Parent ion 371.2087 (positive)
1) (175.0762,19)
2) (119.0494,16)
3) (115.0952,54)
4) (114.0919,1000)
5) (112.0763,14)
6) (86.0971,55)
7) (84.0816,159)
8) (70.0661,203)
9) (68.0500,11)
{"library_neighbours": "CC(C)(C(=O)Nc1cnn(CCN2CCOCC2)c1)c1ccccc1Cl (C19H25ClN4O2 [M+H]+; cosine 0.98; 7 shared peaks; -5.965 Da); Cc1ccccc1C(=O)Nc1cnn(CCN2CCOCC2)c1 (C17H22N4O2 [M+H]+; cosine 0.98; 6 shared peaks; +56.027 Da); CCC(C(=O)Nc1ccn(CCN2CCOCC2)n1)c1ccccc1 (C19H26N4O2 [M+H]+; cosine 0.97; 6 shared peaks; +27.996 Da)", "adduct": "[M+H]+", "neutral_mass": "370.2005", "formula": "C20H26N4O3", "groups": "amide; tertiary amine; benzene ring; morpholine; pyrazole", "smiles": "O=C(Nc1cnn(CCN2CCOCC2)c1)c1cccc(C2CCOC2)c1", "name": "N-{1-[2-(morpholin-4-yl)ethyl]-1H-pyrazol-4-yl}-3-(oxolan-3-yl)benzamide", "instrument": "Bruker timsTOF Pro 2", "collision_energy": "60 eV", "ccs": "204.1"}
